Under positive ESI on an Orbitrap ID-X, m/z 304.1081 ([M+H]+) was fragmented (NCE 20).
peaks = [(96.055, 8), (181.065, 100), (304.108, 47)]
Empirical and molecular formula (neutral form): C18H13N3O2
Fragment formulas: 181.065 C13H9O+, 96.055 C4H6N3+
What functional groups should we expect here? amide; benzene ring; pyrimidine
Top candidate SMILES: O=C(Nc1ncccn1)C1c2ccccc2Oc2ccccc21
